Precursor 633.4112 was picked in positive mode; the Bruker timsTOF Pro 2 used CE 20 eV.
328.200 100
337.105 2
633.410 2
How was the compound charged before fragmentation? [2M+Na]+. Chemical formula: C17H27N3O2. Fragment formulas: 328.200 C17H27N3NaO2+.
